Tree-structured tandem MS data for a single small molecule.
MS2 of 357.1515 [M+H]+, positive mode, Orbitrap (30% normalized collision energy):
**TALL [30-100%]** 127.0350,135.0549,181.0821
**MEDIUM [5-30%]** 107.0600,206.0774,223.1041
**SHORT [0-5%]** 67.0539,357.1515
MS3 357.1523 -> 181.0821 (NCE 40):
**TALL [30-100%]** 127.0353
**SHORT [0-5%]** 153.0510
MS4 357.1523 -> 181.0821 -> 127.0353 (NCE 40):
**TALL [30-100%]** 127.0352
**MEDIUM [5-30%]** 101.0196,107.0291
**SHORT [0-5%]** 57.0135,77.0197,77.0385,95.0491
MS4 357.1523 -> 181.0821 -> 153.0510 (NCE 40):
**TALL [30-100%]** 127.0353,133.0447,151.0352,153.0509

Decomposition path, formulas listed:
C19H19F2N4O+ -(C8H8N4O)-> C11H11F2+ -(C4H6)-> C7H5F2+
C19H19F2N4O+ -(C8H8N4O)-> C11H11F2+ -(C2H4)-> C9H7F2+
Q: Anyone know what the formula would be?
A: C19H18F2N4O
Q: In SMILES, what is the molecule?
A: Fc1ccc(C2(c3noc(CCc4cnccn4)n3)CCCC2)c(F)c1
